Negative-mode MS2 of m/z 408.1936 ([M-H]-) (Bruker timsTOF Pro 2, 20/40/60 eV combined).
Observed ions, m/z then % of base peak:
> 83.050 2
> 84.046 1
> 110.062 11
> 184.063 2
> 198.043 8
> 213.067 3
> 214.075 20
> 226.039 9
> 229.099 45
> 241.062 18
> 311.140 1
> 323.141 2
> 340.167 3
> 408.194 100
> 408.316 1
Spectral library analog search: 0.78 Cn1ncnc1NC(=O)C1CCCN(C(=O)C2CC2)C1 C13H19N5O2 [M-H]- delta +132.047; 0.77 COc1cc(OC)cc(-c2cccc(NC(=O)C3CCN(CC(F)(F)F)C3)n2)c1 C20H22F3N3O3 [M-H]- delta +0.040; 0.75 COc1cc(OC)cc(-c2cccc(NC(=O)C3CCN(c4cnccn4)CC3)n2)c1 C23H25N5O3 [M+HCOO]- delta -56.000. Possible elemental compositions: C10H26F3N9O5 (-0.1 ppm), C24H23N7 (-1.5 ppm), C23H27N3O4 (+1.8 ppm), C11H27F4N9OS (+3.3 ppm), C15H31F4N3O3S (-3.3 ppm); 89 CHNOPSFCl formulas within 10 ppm. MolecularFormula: C23H27N3O4. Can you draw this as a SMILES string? COc1cc(OC)cc(-c2cccc(NC(=O)C3CCCN(C(=O)C4CC4)C3)n2)c1.
